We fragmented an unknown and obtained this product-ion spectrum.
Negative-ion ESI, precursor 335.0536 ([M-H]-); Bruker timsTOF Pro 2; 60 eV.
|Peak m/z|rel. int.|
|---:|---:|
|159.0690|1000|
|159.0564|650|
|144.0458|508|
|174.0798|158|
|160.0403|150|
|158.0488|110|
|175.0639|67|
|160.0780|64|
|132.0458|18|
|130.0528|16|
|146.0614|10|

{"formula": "C15H16N2O3S2", "smiles": "CC1(C)C(=O)Nc2ccc(S(=O)(=O)NCc3cccs3)cc21"}
